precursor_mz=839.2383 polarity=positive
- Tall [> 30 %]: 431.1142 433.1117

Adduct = [2M+Na]+
Formula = C23H21ClN2O3
Precursor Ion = C46H42Cl2N4NaO6+
Instrument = Bruker timsTOF Pro 2
Collision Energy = 60 eV
Ccs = 275.3
